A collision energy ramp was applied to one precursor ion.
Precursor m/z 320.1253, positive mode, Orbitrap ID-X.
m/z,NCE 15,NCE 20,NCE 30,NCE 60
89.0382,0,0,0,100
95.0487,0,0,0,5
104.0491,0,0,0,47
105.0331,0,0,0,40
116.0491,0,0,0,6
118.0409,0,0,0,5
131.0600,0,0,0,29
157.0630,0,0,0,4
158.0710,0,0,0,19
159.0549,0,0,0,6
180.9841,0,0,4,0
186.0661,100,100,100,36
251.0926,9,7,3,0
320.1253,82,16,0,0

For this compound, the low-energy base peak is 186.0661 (C10H8N3O+) and the high-energy base peak is 89.0382 (C7H5+).
{"adduct": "[M+H]+", "formula": "C16H13N7O", "smiles": "O=C(Nc1ccnc2ccnn12)c1ccc(Cn2cncn2)cc1"}
